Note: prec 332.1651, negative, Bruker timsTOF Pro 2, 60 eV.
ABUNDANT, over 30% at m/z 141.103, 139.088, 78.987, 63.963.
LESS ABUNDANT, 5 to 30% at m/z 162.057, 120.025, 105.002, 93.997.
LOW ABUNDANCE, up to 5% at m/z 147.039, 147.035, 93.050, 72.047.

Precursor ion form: [M-H]-. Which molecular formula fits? C14H27N3O4S. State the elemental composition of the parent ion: C14H26N3O4S-. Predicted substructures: amide; sulfonamide; piperidine. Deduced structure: CC(=O)NC1CCCN(C(=O)C(CC(C)C)NS(C)(=O)=O)C1.
